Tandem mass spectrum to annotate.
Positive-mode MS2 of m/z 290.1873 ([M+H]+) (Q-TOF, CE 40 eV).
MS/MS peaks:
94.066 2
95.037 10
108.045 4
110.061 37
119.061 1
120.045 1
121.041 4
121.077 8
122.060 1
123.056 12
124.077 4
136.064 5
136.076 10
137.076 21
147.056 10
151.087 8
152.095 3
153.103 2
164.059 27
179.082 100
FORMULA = C16H23N3O2
SMILES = C1(C2(CNC(=O)NC(C)c3ccncc3OC)CC2)CC1
NAME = 3-({[1,1'-bi(cyclopropane)]-1-yl}methyl)-1-[1-(3-methoxypyridin-4-yl)ethyl]urea
